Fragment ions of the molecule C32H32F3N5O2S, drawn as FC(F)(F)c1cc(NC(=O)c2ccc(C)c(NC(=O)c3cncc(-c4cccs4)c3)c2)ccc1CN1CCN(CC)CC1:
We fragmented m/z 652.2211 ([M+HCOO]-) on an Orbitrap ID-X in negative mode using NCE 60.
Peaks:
332.077 , 1000
445.184 , 325
160.023 , 279
292.067 , 153
275.065 , 86 (C17H11N2S-)
324.057 , 76
132.046 , 74 (C8H6NO-)
136.040 , 44
200.033 , 43 (C9H5F3NO-)
274.057 , 37
173.046 , 37
333.085 , 37
291.059 , 33
319.056 , 32
364.066 , 31
286.153 , 22 (C14H19F3N3-)
